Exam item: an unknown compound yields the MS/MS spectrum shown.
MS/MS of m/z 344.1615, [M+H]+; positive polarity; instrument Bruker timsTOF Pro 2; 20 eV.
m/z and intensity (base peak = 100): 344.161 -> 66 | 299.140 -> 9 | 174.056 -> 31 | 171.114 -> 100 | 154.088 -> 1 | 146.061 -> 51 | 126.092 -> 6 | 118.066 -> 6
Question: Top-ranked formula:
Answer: C18H21N3O4
Question: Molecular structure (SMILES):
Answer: NC(=O)C12CCOCC1CN(C(=O)CN1C(=O)Cc3ccccc31)C2
Question: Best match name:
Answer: (3aR,7aR)-2-[2-(2-oxo-2,3-dihydro-1H-indol-1-yl)acetyl]-octahydropyrano[3,4-c]pyrrole-7a-carboxamide
